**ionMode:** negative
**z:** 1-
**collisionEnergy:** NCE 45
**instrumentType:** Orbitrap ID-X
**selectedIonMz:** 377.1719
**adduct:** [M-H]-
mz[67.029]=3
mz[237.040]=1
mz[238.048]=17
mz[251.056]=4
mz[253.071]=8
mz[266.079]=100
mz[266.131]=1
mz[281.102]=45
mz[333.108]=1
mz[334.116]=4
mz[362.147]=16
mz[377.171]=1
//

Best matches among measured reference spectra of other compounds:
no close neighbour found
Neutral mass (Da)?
378.1804
Candidate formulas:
C17H28F2N2O3S (+0.8 ppm), C12H26N8O4S (-1.6 ppm), C20H22N6O2 (-3.3 ppm), C12H24ClFN10O (-4.1 ppm), C17H31O7P (-4.1 ppm); 43 CHNOPSFCl formulas within 5 ppm
Identify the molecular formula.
C20H22N6O2
Write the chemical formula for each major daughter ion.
362.147 C19H18N6O2-; 281.102 C15H13N4O2-; 266.079 C14H10N4O2-
Library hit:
1-ethyl-N-[3-(1-ethyl-4-methoxy-1H-indol-2-yl)-1H-pyrazol-5-yl]-1H-pyrazole-5-carboxamide
Which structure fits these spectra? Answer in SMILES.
CCn1nccc1C(=O)Nc1cc(-c2cc3c(OC)cccc3n2CC)[nH]n1
